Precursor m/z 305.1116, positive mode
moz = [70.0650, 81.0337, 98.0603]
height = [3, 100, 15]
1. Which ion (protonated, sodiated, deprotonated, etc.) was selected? [M+H]+
2. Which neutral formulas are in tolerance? C13H15F3N2O3 (+2.8 ppm), C14H22FO2PS (-6.2 ppm), C10H22ClFN2O3S (+6.4 ppm), C9H22Cl2N4O3 (-8.5 ppm); 47 CHNOPSFCl formulas within 10 ppm
3. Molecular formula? C13H15F3N2O3
4. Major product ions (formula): 98.0603 C5H8NO+; 81.0337 C5H5O+; 70.0650 C4H8N+
5. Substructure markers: 70.0650 = pyrrolinium (proline/pyrrolidine immonium)
6. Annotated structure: CN1C(=O)CCC1C(=O)N(Cc1ccco1)CC(F)(F)F
7. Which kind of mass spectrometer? Bruker timsTOF Pro 2
8. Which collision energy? 60 eV
9. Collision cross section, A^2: 163.2
